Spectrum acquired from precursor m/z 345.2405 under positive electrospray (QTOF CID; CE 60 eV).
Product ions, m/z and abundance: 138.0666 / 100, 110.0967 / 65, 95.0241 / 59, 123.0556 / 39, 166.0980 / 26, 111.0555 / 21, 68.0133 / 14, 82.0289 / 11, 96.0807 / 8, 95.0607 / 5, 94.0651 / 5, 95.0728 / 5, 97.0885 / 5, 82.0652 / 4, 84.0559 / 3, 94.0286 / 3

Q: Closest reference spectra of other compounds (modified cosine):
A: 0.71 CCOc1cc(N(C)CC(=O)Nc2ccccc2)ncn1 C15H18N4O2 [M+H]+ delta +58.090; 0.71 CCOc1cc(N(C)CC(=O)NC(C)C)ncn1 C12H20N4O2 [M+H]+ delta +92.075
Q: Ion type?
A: [M+H]+
Q: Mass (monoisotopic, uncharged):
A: 344.2325
Q: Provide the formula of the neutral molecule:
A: C18H28N6O
Q: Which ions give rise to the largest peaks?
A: 138.0666 C6H8N3O+; 110.0967 C7H12N+; 95.0241 C4H3N2O+
Q: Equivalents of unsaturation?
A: 8
Q: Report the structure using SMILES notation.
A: c1(C2C(CN(C)c3cc(OCC)ncn3)CCCN2C)ccnn1C
